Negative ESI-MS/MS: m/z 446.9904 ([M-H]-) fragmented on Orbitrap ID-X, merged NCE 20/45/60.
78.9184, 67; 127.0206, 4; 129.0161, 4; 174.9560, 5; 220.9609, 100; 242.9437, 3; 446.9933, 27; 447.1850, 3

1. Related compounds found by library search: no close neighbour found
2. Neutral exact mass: 447.9980
3. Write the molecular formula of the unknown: C20H17BrO5S
4. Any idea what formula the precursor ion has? C20H16BrO5S-
5. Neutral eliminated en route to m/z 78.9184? C20H16O5S
6. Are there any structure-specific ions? 78.9184 = bromide
7. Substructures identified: sulfone, ketone, methoxy, benzene ring, aryl bromide
8. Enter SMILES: COc1ccc(C(=O)CS(=O)(=O)c2ccc(Br)c3ccccc23)cc1OC
